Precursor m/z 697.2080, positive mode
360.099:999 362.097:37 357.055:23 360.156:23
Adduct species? [2M+Na]+
From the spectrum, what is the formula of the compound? C15H19N3O4S
Annotated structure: C1NCCS(=O)(=O)C1Cc1nc(-c2ccc(OC)c(C)c2)no1
What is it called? 2-{[3-(4-methoxy-3-methylphenyl)-1,2,4-oxadiazol-5-yl]methyl}-1lambda6-thiomorpholine-1,1-dione
Instrument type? Bruker timsTOF Pro 2
CE: 60 eV
CCS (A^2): 244.3
